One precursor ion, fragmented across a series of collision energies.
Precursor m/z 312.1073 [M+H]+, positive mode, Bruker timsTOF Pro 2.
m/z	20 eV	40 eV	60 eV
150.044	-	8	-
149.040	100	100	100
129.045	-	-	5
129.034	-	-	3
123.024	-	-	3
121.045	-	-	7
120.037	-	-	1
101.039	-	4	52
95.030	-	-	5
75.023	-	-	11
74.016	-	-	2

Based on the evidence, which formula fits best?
C15H18FNO3S
Any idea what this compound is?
4-[(5-fluoro-1-benzofuran-2-yl)methyl]-2,2-dimethyl-1lambda6-thiomorpholine-1,1-dione
Compound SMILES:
CC1(C)CN(Cc2cc3cc(F)ccc3o2)CCS1(=O)=O
